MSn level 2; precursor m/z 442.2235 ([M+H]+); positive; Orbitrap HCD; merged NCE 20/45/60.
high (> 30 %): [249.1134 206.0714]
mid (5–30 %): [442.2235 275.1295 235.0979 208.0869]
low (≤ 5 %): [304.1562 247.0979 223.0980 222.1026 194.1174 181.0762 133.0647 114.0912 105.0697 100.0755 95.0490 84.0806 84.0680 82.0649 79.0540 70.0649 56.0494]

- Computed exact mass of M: 441.2165
- Can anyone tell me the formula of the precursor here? C26H28N5O2+
- Fragment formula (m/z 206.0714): C13H8N3+
- Single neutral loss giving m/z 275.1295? C9H13NO2
- Which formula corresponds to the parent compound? C26H27N5O2
- SMILES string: N1(CC(O)COc2ccccc2)CCN(c2nc(-c3cccnc3)nc3ccccc23)CC1
